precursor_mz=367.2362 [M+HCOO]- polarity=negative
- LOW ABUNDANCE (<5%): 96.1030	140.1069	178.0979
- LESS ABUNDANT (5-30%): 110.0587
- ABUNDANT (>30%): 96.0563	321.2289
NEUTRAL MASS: 322.2369
FORMULA: C17H30N4O2
FRAGMENTS: 321.2289 C17H29N4O2-; 178.0979 C9H12N3O-; 96.0563 C4H6N3-
RDBE: 5
NAME: 3-{[1-(2-methylpropyl)-1H-imidazol-2-yl]methyl}-1-(2,2,5,5-tetramethyloxolan-3-yl)urea
SMILES: CC(C)Cn1ccnc1CNC(=O)NC1CC(C)(C)OC1(C)C
INSTRUMENT: Bruker timsTOF Pro 2
COLLISION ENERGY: 40 eV
CCS: 203.1
